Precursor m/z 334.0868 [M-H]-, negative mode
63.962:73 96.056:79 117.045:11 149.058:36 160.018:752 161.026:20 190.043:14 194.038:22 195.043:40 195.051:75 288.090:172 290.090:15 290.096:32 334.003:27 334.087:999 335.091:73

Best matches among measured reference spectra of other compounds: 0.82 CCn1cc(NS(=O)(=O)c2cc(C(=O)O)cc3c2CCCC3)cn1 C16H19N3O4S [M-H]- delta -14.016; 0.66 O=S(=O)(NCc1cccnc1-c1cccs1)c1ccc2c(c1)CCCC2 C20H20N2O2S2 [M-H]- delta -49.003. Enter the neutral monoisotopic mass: 335.0940. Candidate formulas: C15H17N3O4S (+0.3 ppm), C12H15F6NO3 (-4.6 ppm), C12H18ClF4NO3 (+8.8 ppm), C18H19ClFNS (+9.0 ppm); 75 CHNOPSFCl formulas within 10 ppm. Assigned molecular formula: C15H17N3O4S. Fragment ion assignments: 160.018 C4H6N3O2S-; 96.056 C4H6N3-; 63.962 O2S-. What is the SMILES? Cn1cc(NS(=O)(=O)c2cc(C(=O)O)cc3c2CCCC3)cn1. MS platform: Bruker timsTOF Pro 2. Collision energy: 20/40/60 eV combined. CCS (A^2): 182.4.
